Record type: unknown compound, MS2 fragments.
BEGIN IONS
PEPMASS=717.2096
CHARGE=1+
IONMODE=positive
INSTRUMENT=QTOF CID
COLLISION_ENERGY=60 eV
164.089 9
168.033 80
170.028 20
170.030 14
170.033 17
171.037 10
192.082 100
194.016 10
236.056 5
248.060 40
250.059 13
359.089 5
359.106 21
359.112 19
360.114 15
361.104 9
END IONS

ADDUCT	[2M+H]+
FORMULA	C18H16ClFN4O
SMILES	O=C(Nc1nc2c(Cl)cccc2[nH]1)C1CCN(c2ccccc2F)C1
